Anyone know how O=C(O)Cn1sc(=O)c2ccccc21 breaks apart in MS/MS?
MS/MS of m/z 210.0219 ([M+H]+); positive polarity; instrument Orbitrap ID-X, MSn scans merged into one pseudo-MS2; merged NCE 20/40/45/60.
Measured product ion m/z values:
above 30% of base peak: 136.0214 [C7H6NS+], 151.0086 [C7H5NOS+], 210.0217 [C9H8NO3S+] | 5-30%: 65.0385, 96.0027, 109.0105, 123.0136 [C6H5NS+], 164.0163 [C8H6NOS+]
